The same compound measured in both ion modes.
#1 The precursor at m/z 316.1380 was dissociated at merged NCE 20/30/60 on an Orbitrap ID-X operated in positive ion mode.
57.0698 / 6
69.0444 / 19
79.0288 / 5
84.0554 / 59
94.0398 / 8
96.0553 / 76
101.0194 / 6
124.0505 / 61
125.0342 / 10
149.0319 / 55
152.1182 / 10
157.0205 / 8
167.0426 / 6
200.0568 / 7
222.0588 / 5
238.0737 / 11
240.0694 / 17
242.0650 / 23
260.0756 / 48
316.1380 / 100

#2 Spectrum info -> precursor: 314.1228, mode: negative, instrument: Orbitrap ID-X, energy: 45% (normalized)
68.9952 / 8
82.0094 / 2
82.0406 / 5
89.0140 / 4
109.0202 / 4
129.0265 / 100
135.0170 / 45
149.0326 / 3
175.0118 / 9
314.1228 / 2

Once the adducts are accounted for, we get 315.1307 from 316.1380 as [M+H]+, 315.1301 from 314.1228 as [M-H]-.
{"formula": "C13H16F3N5O", "fragments": "from the [M+H]+ precursor, 260.0756 C9H9F3N5O+, 242.0650 C9H7F3N5+, 240.0694 C9H8F2N5O+, 84.0554 C3H6N3+, 57.0698 C4H9+", "smiles": "CCCCn1nccc1NC(=O)Cn1ccc(C(F)(F)F)n1"}
